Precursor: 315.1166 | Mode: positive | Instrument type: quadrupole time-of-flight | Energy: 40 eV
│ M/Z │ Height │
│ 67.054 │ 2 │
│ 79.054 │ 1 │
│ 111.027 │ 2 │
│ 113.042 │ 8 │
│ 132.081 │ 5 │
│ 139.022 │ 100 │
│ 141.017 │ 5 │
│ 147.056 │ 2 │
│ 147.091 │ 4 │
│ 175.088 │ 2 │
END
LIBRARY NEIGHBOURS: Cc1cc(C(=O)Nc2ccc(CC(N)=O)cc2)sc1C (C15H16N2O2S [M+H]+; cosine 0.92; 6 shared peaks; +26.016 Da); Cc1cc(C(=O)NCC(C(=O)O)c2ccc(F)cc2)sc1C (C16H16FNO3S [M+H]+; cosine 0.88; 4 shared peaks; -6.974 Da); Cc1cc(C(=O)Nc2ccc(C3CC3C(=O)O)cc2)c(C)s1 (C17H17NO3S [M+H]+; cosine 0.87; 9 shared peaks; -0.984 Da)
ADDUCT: [M+H]+
FORMULA: C17H18N2O2S
SMILES: c1cc(NC(=O)c2cc(C)c(C)s2)cc2c1NC(=O)CCC2
